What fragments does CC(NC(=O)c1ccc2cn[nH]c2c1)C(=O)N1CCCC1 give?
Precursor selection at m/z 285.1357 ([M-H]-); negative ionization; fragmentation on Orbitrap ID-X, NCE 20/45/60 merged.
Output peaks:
41.998;0.048 91.030;0.056 116.037;0.140 117.045;0.255 143.061;0.067 186.067;0.311 214.061;0.224 285.135;1.000
